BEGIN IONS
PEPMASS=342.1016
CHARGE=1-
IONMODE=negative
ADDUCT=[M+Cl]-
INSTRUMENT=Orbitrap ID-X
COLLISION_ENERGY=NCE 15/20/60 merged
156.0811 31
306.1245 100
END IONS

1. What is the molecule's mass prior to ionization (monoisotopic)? 307.1321
2. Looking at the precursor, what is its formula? C18H17ClN3O2-
3. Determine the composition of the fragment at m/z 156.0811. C11H10N-
4. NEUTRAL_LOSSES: ClH (hydrogen chloride) to 306.1245
5. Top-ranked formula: C18H17N3O2
6. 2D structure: COc1ccc(NC(=O)C(c2ccccc2)n2cccc2)cn1
